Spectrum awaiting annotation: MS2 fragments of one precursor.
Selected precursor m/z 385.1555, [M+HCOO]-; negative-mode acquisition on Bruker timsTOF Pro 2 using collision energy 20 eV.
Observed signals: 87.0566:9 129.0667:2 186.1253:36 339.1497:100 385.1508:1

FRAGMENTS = 339.1497 C15H23N4O3S-, 186.1253 C8H16N3O2-, 87.0566 C3H7N2O-
FORMULA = C15H24N4O3S
SMILES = Cc1ccsc1CNC(=O)N1CCOC(CN(C)CC(N)=O)C1
